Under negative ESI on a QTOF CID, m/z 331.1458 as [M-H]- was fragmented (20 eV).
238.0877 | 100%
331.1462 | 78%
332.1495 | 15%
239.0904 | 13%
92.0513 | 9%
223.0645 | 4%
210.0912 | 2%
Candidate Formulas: C21H20N2O2 (+1.8 ppm), C20H25ClO2 (-3.7 ppm), C15H25ClN2O4 (+8.4 ppm), C18H21F5 (-9.8 ppm); 51 CHNOPSFCl formulas within 10 ppm
Formula: C21H20N2O2
Precursor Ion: C21H19N2O2-
Rdbe: 13
Smiles: COc1cccc(CNc2ccccc2C(=O)Nc2ccccc2)c1
Name: 2-{[(3-methoxyphenyl)methyl]amino}-N-phenylbenzamide
